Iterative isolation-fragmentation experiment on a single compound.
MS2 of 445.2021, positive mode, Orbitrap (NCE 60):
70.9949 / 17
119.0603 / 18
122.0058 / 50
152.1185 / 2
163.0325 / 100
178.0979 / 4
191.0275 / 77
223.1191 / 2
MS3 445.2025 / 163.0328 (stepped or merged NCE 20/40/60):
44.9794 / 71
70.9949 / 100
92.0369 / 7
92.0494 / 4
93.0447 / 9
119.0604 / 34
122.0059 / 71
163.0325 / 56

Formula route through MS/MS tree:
C21H29N6O3S+, minus C13H22N4O3 gives C8H7N2S+
{"adduct": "[M+H]+", "formula": "C21H28N6O3S", "smiles": "c1(C)nc(-n2cccc2)sc1C(=O)N1CCC(c2nn(CCOC)c(=O)n2CC)CC1"}
